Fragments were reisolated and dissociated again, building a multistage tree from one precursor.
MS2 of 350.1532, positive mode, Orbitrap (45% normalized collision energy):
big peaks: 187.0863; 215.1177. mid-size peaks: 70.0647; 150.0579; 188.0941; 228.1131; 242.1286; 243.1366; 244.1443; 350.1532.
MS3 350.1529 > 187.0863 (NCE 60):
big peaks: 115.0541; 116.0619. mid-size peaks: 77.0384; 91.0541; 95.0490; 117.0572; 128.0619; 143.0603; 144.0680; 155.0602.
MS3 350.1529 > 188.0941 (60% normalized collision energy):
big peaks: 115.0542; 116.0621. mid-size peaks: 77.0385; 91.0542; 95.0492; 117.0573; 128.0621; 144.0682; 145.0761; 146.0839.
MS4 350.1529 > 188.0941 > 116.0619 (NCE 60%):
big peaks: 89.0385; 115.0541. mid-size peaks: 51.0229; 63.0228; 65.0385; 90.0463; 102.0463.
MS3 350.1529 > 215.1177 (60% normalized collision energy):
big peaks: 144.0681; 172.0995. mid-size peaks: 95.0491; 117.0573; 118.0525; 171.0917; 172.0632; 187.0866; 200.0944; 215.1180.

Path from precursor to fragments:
C17H24N3O3S+ -(C6H13NO2S)-> C11H11N2O+
C17H24N3O3S+ -(C6H12NO2S)-> C11H12N2O+
C17H24N3O3S+ -(C4H9NO2S)-> C13H15N2O+
adduct: [M+H]+
formula: C17H23N3O3S
smiles: CCCS(=O)(=O)N1CCCn2nc(-c3cccc(OC)c3)cc2C1
name: 2-(3-METHOXYPHENYL)-5-(PROPANE-1-SULFONYL)-4H,5H,6H,7H,8H-PYRAZOLO[1,5-A][1,4]DIAZEPINE
